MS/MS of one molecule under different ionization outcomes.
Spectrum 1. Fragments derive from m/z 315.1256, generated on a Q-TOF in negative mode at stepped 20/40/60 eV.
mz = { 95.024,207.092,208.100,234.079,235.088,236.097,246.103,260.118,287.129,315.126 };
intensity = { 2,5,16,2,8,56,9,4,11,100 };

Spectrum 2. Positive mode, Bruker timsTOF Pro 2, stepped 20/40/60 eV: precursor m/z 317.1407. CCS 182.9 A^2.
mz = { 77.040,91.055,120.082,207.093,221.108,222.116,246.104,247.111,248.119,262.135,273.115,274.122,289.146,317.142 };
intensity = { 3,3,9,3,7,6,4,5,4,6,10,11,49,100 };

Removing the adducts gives 316.1329 from 315.1256 as [M-H]-; 316.1334 from 317.1407 as [M+H]+.
Formula: C19H16N4O
Fragments: from the [M+H]+ precursor, 289.146 C18H17N4+, 273.115 C17H13N4+, 222.116 C15H14N2+, 221.108 C15H13N2+, 207.093 C14H11N2+
Smiles: Cc1ccc(C)c2[nH]c(-c3ccc(Oc4cnccn4)cc3)nc12
Name: 4,7-dimethyl-2-[4-(pyrazin-2-yloxy)phenyl]-1H-1,3-benzodiazole
